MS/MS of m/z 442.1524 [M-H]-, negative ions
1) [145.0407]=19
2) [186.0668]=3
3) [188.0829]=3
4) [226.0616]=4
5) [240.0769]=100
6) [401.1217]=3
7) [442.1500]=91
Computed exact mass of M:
443.1594
Formula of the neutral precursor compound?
C24H21N5O4
What's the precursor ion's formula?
C24H20N5O4-
Class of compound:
Diazanaphthalenes / Benzodiazines
NP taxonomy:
Alkaloids > Anthranilic acid alkaloids
Proposed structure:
CC12NC(=O)C(CC3(O)c4ccccc4N4C(=O)C(C)N1C43)n1c2nc2ccccc2c1=O
Chemical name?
BRD-K35234321-001-01-9
Which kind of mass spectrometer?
Orbitrap ID-X
CE:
20% (normalized)
